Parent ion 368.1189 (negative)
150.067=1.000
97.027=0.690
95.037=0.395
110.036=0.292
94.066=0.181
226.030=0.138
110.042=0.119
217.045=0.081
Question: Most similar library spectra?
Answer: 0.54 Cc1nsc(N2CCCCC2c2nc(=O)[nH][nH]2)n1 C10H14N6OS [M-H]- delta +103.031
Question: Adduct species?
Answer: [M-H]-
Question: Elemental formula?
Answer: C18H19N5O2S
Question: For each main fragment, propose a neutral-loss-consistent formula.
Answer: 217.045 C11H9N2OS-, 150.067 C7H8N3O-, 110.036 C4H4N3O-, 95.037 C3H3N4-, 94.066 C6H8N-
Question: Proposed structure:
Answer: Cc1nc(-c2ccc(C(=O)N3CCCCC3c3nc(=O)[nH][nH]3)cc2)cs1
Question: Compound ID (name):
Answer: 5-{1-[4-(2-methyl-1,3-thiazol-4-yl)benzoyl]piperidin-2-yl}-2,3-dihydro-1H-1,2,4-triazol-3-one
Question: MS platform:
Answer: Bruker timsTOF Pro 2
Question: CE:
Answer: 60 eV
Question: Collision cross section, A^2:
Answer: 221.6
